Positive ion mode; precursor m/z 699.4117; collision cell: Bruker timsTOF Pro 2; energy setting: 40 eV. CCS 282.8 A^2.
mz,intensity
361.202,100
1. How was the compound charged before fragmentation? [2M+Na]+
2. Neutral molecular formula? C20H26N4O
